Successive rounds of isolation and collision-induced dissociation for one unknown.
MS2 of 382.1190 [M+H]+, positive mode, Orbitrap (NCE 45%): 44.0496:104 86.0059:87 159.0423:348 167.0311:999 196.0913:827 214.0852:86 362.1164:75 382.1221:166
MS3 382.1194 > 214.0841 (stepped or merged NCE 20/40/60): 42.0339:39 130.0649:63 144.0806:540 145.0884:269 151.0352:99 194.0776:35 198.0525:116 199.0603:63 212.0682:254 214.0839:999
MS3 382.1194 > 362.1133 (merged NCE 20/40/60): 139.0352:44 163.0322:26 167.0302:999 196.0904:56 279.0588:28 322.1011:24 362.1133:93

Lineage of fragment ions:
C18H19F3N3OS+ -(C7H8N2OS)-> C11H11F3N+
C18H19F3N3OS+ -(FH)-> C18H18F2N3OS+
Q: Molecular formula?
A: C18H18F3N3OS
Q: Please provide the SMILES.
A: O=C(Cc1ccc(C(F)(F)F)cc1)N1CC2CN(c3nccs3)CC2C1
